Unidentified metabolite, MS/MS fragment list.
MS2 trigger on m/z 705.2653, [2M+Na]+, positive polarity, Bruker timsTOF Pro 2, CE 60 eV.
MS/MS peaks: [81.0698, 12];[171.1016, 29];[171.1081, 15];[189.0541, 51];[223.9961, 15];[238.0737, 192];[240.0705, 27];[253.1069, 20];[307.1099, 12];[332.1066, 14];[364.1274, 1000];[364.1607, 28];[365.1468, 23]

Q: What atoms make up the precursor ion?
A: C36H38N6NaO8+
Q: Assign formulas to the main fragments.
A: 364.1274 C18H19N3NaO4+; 189.0541 C11H9O3+
Q: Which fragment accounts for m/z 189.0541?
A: C11H9O3+
Q: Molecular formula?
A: C18H19N3O4
Q: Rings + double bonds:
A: 11
Q: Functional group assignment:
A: amide; methoxy; benzene ring; pyrrolidine; furan
Q: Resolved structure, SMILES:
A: COc1ccc2oc(C(=O)N3CCCC3c3nc(C)no3)c(C)c2c1
